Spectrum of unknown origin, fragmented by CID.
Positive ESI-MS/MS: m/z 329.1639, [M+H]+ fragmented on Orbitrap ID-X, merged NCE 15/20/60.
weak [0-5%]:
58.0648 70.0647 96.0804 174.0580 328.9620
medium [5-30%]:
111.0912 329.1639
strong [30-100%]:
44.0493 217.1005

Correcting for [M+H]+, the parent compound comes out at 329.1639 - 1.0073 = 328.1566 Da.
Mass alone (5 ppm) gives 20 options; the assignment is C14H24N4O3S, error -0.9 ppm, RDBE 5.
Product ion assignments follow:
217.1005 C9H17N2O2S+, loss of C5H8N2O
174.0580 C7H12NO2S+, loss of C7H13N3O
111.0912 C6H11N2+, loss of C8H14N2O3S
96.0804 C6H10N+, loss of C8H15N3O3S
70.0647 C4H8N+, loss of C10H17N3O3S
44.0493 C2H6N+, loss of C12H19N3O3S
These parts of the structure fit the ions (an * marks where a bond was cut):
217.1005 *CN1CCC(NS(=O)(=O)C2CC2)CC1
111.0912 *CN1CCC(N*)CC1
96.0804 *CN1CCC(*)CC1
Formula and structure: C14H24N4O3S; CC(C)c1noc(CN2CCC(NS(=O)(=O)C3CC3)CC2)n1
